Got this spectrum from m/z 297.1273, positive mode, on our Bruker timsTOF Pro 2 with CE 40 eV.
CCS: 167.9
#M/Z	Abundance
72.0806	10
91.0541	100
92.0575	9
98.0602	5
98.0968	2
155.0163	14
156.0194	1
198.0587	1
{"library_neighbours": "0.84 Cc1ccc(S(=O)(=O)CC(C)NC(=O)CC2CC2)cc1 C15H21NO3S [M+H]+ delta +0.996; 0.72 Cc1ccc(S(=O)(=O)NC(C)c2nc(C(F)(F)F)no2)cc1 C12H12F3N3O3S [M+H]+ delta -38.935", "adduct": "[M+H]+", "candidate_formulas": "C22H16O (-0.3 ppm), C14H20N2O3S (+1.9 ppm), C13H25ClO3S (-4.3 ppm); 33 CHNOPSFCl formulas within 10 ppm", "formula": "C14H20N2O3S", "fragments": "155.0163 C7H7O2S+; 98.0602 C5H8NO+; 91.0541 C7H7+; 72.0806 C4H10N+", "groups": "amide; sulfonamide; benzene ring; pyrrolidine", "smiles": "Cc1cccc(S(=O)(=O)NC(C)C(=O)N2CCCC2)c1"}
